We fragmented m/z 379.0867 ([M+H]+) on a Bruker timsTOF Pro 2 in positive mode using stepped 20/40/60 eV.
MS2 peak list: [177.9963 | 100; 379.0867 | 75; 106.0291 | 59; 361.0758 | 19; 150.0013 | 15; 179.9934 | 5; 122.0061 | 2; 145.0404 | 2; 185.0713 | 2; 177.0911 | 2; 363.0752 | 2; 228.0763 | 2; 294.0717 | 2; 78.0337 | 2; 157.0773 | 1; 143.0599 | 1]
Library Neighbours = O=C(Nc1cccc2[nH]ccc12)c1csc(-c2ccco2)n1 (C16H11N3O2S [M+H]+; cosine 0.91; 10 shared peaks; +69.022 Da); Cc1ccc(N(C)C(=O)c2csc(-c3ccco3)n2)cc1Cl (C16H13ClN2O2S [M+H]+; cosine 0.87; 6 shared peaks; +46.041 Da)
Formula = C19H14N4O3S
Neutral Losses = H2O (water) to 361.0758
Groups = amide, benzene ring, furan, thiazole, pyrimidine
Name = 2-(furan-2-yl)-N-[3-(4-methyl-6-oxo-1,6-dihydropyrimidin-2-yl)phenyl]-1,3-thiazole-4-carboxamide
Smiles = c1cc(NC(=O)c2csc(-c3ccco3)n2)cc(-c2nc(C)cc(=O)[nH]2)c1
